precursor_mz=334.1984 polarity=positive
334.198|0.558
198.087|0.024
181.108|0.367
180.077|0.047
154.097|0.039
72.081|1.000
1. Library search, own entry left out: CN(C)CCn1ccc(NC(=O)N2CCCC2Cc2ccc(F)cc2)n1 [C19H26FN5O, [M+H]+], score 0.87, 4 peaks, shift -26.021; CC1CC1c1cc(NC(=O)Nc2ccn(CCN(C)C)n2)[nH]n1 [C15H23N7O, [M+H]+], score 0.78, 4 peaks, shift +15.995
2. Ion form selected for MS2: [M+H]+
3. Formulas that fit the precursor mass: C15H23N7O2 (-0.6 ppm), C17H26F3NO2 (-1.3 ppm), C14H27N3O6 (+3.4 ppm), C12H24FN7O3 (-4.0 ppm); 11 CHNOPSFCl formulas within 5 ppm
4. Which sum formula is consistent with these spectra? C15H23N7O2
5. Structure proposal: c1(C2CCN(C(=O)Nc3cnn(CCN(C)C)c3)C2)noc(C)n1
6. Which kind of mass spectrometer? Orbitrap ID-X
7. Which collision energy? NCE 20%
